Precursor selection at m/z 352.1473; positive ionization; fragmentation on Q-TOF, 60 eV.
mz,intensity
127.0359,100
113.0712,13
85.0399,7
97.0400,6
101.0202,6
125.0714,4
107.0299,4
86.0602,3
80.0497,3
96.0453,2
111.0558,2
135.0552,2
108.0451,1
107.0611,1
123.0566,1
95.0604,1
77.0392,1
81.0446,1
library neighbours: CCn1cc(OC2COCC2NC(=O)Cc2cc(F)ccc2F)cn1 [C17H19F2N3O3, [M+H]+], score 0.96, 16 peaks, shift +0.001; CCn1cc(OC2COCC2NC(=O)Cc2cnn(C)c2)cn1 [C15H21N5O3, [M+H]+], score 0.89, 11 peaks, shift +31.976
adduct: [M+H]+
formula: C17H19F2N3O3
precursor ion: C17H20F2N3O3+
fragments: 127.0359 C7H5F2+; 113.0712 C5H9N2O+; 85.0399 C3H5N2O+
groups: amide; benzene ring; pyrazole; aryl fluoride
smiles: c1(CC(=O)NC2COCC2Oc2cnn(CC)c2)cccc(F)c1F
